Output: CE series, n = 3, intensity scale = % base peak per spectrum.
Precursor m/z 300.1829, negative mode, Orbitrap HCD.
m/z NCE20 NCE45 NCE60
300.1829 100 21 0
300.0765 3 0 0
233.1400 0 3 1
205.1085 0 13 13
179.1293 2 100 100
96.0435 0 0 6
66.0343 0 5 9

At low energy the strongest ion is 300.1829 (C16H22N5O-), but at high energy 179.1293 (C9H15N4-) outgrows it.
Which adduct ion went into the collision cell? [M-H]-. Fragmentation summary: 205.1085 C10H13N4O-, 179.1293 C9H15N4-. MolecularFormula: C16H23N5O. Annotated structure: C1CCC(CCc2nc(NC(=O)C(C)n3cccc3)n[nH]2)C1.
